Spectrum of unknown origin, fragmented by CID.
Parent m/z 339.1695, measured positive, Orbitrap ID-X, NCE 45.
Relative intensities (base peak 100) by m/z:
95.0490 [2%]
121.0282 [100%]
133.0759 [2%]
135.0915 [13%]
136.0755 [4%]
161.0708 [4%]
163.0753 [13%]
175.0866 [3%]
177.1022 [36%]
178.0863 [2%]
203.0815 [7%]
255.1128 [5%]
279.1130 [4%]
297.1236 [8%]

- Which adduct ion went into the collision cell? [M+H]+
- Neutral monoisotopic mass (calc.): 338.1630
- Which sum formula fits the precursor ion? C20H23N2O3+
- Fragment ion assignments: 297.1236 C17H17N2O3+; 279.1130 C17H15N2O2+; 255.1128 C15H15N2O2+; 203.0815 C11H11N2O2+; 177.1022 C10H13N2O+; 163.0753 C10H11O2+; 135.0915 C8H11N2+; 121.0282 C7H5O2+
- m/z 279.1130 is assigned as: C17H15N2O2+
- Characteristic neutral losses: C3H6 (propene) to 297.1236
- Proposed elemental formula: C20H22N2O3
- Double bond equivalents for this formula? 11
- Which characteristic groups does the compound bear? amide; benzene ring
- Give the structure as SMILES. CC(=O)N1CCc2ccc(NC(=O)c3ccc(OC(C)C)cc3)cc21
